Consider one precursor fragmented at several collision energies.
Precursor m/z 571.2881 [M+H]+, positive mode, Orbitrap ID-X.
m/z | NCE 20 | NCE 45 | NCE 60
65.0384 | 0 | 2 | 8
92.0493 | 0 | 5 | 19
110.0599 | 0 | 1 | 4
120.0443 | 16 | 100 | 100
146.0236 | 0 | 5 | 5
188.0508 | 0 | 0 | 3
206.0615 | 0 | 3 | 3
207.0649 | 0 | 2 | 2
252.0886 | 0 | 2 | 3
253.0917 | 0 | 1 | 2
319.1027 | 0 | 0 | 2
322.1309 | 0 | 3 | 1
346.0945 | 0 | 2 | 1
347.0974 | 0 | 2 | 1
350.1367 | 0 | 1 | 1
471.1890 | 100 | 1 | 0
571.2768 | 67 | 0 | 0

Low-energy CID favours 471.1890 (C24H23N8O3+), whereas high-energy CID favours 120.0443 (C7H6NO+).
fragments	471.1890 C24H23N8O3+, 120.0443 C7H6NO+, 92.0493 C6H6N+
formula	C29H34N10O3
smiles	CCn1nnc2c(N3CCOCC3)nc(-c3ccc(NC(=O)Nc4ccc(C(=O)N5CCN(C)CC5)cc4)cc3)nc21
